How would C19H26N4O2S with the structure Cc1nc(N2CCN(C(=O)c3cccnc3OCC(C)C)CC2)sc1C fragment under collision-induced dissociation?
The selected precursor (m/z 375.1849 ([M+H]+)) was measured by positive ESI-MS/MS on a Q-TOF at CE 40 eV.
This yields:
peak_list = [
    (122.025, 1000, "C6H4NO2+"),
    (198.107, 246, "C9H16N3S+"),
    (94.030, 79, "C5H4NO+"),
    (155.065, 28, "C7H11N2S+"),
    (319.122, 28, "C15H19N4O2S+"),
    (178.087, 27, "C10H12NO2+"),
    (165.066, 22, "C8H9N2O2+")
]
